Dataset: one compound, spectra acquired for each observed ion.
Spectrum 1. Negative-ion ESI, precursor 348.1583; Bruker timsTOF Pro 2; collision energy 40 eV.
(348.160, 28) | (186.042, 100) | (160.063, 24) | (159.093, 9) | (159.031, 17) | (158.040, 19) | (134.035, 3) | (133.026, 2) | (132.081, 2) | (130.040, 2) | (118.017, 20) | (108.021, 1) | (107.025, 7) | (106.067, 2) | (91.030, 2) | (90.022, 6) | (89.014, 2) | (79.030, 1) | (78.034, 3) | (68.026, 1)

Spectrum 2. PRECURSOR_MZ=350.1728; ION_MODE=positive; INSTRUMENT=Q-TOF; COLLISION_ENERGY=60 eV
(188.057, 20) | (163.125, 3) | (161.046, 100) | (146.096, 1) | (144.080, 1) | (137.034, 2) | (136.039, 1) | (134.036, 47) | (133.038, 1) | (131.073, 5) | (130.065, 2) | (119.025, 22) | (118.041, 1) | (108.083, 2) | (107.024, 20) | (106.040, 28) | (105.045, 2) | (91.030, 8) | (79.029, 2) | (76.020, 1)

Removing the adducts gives 349.1656 from 348.1583 as [M-H]-; 349.1655 from 350.1728 as [M+H]+.
Formula: C18H19N7O
Fragments: from the [M+H]+ precursor, 188.057 C8H6N5O+; 134.036 C6H4N3O+; 119.025 C6H3N2O+; 106.040 C5H4N3+; 91.030 C5H3N2+
Smiles: c1nc(-n2nccn2)ccc1NC(=O)N1CCC(c2cccnc2)CC1
